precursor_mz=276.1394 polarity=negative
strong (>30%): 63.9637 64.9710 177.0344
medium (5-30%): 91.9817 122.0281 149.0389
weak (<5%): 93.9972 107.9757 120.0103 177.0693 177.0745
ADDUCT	[M-H]-
NEUTRAL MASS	277.1460
FORMULA	C11H23N3O3S
SMILES	CCCNC(=O)CNS(=O)(=O)N1CCCCC1C
INSTRUMENT	Bruker timsTOF Pro 2
COLLISION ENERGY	40 eV
CCS	167.9
